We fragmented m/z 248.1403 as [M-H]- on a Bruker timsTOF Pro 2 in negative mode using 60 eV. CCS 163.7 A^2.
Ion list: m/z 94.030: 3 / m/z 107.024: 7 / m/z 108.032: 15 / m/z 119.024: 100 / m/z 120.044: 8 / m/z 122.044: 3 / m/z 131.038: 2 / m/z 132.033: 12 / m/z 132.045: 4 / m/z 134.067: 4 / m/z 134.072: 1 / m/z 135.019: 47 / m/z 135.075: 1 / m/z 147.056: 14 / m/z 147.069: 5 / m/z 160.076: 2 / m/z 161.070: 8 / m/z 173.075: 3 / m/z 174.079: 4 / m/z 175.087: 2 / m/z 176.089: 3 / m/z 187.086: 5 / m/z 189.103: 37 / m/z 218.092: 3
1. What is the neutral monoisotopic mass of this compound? 249.1477
2. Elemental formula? C13H19N3O2
3. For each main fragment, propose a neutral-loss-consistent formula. 189.103 C11H13N2O-; 135.019 C6H3N2O2-; 119.024 C6H3N2O-
4. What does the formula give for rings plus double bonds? 6
5. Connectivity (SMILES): CC1CCCN(C(=O)Nc2ccc(OC)nc2)C1
